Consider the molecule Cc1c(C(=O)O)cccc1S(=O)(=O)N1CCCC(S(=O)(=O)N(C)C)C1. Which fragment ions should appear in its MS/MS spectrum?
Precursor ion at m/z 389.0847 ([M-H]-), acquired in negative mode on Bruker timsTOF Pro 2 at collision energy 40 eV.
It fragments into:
s, 30-100% | 108.0126 [C2H6NO2S-] / 255.0476 [C7H15N2O4S2-]
m, 5-30% | 238.0905 [C12H16NO2S-]
w, 0-5% | 64.9698 [HO2S-]
CCS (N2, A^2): 179.5
